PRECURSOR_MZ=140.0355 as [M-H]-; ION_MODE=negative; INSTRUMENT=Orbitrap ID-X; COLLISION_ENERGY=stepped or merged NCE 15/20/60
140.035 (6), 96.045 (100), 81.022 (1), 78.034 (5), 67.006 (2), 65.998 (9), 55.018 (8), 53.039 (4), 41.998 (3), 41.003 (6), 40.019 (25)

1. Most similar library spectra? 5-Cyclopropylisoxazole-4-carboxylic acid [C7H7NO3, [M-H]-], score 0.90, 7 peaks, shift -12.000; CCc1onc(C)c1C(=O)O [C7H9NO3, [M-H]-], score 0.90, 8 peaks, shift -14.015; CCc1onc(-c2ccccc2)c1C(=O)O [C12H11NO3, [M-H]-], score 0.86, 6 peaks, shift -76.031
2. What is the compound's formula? C6H7NO3
3. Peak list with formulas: 96.045 C5H6NO-; 78.034 C5H4N-; 65.998 C3NO-; 40.019 C2H2N-
4. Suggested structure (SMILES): CCc1oncc1C(=O)O
